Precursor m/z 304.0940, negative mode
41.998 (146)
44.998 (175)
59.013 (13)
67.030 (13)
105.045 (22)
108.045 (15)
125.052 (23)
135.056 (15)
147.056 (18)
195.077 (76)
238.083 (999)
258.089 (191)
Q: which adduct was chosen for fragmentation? [M+HCOO]-
Q: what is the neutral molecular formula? C10H14FN3O4
Annotate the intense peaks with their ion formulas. 258.089 C10H13FN3O4-, 238.083 C10H12N3O4-, 195.077 C9H11N2O3-, 41.998 CNO-
Tentative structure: CC1(F)C(O)C(CO)OC1n1ccc(N)nc1=O
MS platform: Orbitrap ID-X
Collision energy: merged NCE 15/20/60
